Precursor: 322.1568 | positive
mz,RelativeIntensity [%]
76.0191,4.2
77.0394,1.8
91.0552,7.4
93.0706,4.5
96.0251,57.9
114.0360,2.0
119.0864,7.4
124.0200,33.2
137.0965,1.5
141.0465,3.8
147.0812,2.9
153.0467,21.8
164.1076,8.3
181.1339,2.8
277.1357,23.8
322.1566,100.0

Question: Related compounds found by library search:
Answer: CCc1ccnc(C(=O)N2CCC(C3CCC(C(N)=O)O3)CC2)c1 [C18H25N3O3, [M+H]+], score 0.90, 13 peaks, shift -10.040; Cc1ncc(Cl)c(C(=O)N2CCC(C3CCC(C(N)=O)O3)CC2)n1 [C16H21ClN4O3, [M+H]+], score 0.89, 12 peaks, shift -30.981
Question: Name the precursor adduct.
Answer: [M+H]+
Question: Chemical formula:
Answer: C16H20FN3O3
Question: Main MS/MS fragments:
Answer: 277.1357 C15H18FN2O2+; 124.0200 C6H3FNO+; 96.0251 C5H3FN+
Question: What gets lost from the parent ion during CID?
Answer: CH3NO (formamide (or NH3 + CO)) to 277.1357
Question: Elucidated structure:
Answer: NC(=O)C1CCC(C2CCN(C(=O)c3ccc(F)cn3)CC2)O1
Question: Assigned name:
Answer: (2R,5S)-5-[1-(5-fluoropyridine-2-carbonyl)piperidin-4-yl]oxolane-2-carboxamide
Question: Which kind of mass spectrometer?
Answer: Bruker timsTOF Pro 2
Question: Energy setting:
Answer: 20/40/60 eV combined
Question: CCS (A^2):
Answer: 167.5
